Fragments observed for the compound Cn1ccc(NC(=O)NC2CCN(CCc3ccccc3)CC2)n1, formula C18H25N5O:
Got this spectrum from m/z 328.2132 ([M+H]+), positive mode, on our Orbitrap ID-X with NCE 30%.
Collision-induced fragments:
strong (>30%): 124.0505 [C5H6N3O+] 188.1435 [C13H18N+] 205.1701 [C13H21N2+] 231.1495 [C14H19N2O+]
medium (5-30%): 98.0712 [C4H8N3+] 105.0699 [C8H9+] 207.1242 [C10H15N4O+] 328.2135 [C18H26N5O+]
weak (<5%): 134.0965 [C9H12N+]
